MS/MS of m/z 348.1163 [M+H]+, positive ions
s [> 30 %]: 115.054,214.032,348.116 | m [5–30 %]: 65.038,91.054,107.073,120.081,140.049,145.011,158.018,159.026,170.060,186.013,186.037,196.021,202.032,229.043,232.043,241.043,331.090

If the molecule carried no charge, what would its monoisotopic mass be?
347.1092
So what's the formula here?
C20H17N3OS
Exercise: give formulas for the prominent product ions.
331.090 C20H15N2OS+; 241.043 C13H9N2OS+; 229.043 C12H9N2OS+; 120.081 C8H10N+; 91.054 C7H7+
Structure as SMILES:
c1ccc(C)cc1NCc1nc2scc(-c3ccccc3)c2c(=O)[nH]1
Which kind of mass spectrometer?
Orbitrap ID-X, MSn scans merged into one pseudo-MS2
CE:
stepped or merged NCE 20/40/45/60
